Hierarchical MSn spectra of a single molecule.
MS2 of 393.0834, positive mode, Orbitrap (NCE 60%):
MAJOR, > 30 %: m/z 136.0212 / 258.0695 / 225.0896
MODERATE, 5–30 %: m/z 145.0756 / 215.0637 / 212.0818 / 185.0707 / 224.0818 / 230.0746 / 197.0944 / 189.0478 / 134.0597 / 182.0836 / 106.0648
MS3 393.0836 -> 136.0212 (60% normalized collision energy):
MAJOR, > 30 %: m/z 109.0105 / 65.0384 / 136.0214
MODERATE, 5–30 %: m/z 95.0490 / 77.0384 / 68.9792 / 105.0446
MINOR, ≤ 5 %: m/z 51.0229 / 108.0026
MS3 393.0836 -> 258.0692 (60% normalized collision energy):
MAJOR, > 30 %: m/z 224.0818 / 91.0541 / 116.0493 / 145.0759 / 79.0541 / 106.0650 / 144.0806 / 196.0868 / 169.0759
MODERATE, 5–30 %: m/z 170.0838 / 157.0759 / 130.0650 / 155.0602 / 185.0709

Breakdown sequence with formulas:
C20H17N4OS2+ -(C13H11N3OS)-> C7H6NS+
C20H17N4OS2+ -(C7H5NS)-> C13H12N3OS+
adduct	[M+H]+
formula	C20H16N4OS2
smiles	Cc1ccccc1-n1nc2c(c1NC(=O)c1nc3ccccc3s1)CSC2
